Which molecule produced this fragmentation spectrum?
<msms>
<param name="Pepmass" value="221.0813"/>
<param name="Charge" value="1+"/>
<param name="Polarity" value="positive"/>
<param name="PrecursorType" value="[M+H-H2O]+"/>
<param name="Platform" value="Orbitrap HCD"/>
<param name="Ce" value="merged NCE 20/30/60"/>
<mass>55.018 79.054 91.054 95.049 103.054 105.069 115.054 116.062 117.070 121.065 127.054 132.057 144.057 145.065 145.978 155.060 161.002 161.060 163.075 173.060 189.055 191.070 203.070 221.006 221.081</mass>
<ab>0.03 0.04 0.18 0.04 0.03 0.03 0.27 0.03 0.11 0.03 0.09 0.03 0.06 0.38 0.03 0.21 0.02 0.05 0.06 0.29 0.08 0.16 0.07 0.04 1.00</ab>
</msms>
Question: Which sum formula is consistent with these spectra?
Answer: C12H14O5
Question: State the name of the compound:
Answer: (4R)-4,8-dihydroxy-7-(hydroxymethyl)-6-methoxy-1,2,3,4-tetrahydronaphthalen-1-one
Question: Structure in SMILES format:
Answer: COc1cc2c(c(O)c1CO)C(=O)CCC2O
